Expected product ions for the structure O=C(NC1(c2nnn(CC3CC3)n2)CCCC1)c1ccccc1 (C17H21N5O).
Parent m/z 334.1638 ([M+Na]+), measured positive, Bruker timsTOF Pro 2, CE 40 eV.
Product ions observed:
strong (>30%): 210.089 [C12H13NNaO+] 237.101
medium (5-30%): 105.034 [C7H5O+] 106.036 106.063 [C5H9NNa+] 109.103 119.058 223.099
